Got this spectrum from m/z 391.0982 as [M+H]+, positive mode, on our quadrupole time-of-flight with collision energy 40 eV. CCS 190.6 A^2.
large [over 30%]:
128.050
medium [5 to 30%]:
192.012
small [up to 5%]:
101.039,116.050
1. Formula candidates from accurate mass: C19H14N6O2S (+2.6 ppm), C11H18N8O4S2 (+4.3 ppm), C19H11FN6O3 (+8.3 ppm); 185 CHNOPSFCl formulas within 10 ppm
2. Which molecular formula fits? C19H14N6O2S
3. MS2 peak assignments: 192.012 C9H6NO2S+; 128.050 C9H6N+; 116.050 C8H6N+
4. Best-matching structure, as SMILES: c12cccnc1c(S(=O)(=O)Nc1ncn(Cc3ccc(C#N)cc3)n1)ccc2
